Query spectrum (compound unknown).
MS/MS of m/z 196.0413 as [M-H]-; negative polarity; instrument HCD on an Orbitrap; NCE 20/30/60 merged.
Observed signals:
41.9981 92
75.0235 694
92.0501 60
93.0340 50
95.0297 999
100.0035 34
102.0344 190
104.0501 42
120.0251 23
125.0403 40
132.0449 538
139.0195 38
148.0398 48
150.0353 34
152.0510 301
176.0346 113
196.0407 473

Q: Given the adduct [M-H]-, what is the neutral mass? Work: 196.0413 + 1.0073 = 197.0486 Da.
Accurate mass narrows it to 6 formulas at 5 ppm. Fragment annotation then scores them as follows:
C9H8FNO3 -1.2 ppm, 100%
C4H9ClFN5O +3.1 ppm, 51%
C12H7NO2 +4.6 ppm, 52%
Fragment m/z 95.0297 (C6H4F-) is derivable from C9H8FNO3 only; C12H7NO2 lacks the atoms for it.
Fragment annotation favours C9H8FNO3, with a -1.2 ppm error and RDBE of 6.
Annotated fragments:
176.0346 C9H6NO3-, loss of hydrogen fluoride (FH)
152.0510 C8H7FNO-, loss of carbon dioxide (CO2)
148.0398 C8H6NO2-, loss of CHFO
132.0449 C8H6NO-, loss of CHFO2
102.0344 C7H4N-, loss of C2H3FO3
95.0297 C6H4F-, loss of C3H3NO3
92.0501 C6H6N-, loss of C3HFO3
75.0235 C6H3-, loss of C3H4FNO3
41.9981 CNO-, loss of C8H7FO2; cyanate
Hence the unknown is O=C(O)CNC(=O)c1ccccc1F, corresponding to C9H8FNO3.
